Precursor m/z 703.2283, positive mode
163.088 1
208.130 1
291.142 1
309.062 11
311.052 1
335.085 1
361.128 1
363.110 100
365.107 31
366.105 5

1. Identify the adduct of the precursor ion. [2M+Na]+
2. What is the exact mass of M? 340.1190
3. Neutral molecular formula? C16H21ClN2O4
4. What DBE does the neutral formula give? 7
5. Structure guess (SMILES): COC1CC(CO)N(C(=O)c2cnc(OCC3CC3)c(Cl)c2)C1
6. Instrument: Bruker timsTOF Pro 2
7. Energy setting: 60 eV
8. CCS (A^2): 263.4
